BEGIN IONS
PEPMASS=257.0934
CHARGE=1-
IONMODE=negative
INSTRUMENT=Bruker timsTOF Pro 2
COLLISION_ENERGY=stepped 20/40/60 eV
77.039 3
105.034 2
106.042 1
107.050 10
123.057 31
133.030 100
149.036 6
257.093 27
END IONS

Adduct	[M-H]-
Candidate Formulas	C14H14N2O3 (+0.9 ppm), C9H15ClN6O (+4.2 ppm), C7H11FN8O2 (+6.9 ppm); 25 CHNOPSFCl formulas within 10 ppm
Formula	C14H14N2O3
Fragments	149.036 C7H5N2O2-; 133.030 C8H5O2-; 123.057 C6H7N2O-; 107.050 C7H7O-
Smiles	Cc1cc(NC(=O)Cc2ccccc2O)c[nH]c1=O
